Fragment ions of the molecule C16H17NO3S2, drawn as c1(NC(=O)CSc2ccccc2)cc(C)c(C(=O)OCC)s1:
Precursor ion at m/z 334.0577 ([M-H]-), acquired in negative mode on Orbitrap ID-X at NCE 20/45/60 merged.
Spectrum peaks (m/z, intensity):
334.057	100	C16H16NO3S2-
109.011	52	C6H5S-
138.001	26	C6H4NOS-
110.006	19	C5H4NS-
123.027	12	C7H7S-
201.004	10
82.995	8
169.032	7	C8H9O2S-
260.074	6
183.035	5	C8H9NO2S-
184.043	4	C8H10NO2S-
215.020	3
149.006	2	C8H5OS-
